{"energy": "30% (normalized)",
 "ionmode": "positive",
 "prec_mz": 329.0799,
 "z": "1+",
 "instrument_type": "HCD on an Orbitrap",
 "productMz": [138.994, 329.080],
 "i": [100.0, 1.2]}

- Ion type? [M+H]+
- Empirical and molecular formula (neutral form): C16H13ClN4O2
- For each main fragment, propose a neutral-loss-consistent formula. 138.994 C7H4ClO+
- Top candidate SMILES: COc1ccc(-c2nc(N)n(C(=O)c3ccccc3Cl)n2)cc1
